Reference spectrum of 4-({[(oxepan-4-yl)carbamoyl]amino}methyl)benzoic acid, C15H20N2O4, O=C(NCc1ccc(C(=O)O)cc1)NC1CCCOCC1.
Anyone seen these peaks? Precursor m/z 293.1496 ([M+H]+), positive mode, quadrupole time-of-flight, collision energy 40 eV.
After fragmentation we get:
strong (over 30%): 81.070 [C6H9+]; 135.044 [C8H7O2+] | medium (5 to 30%): 77.039 [C6H5+]; 79.055 [C6H7+]; 99.081 [C6H11O+]; 107.050 [C7H7O+] | weak (up to 5%): 71.050 [C4H7O+]; 116.108 [C6H14NO+]
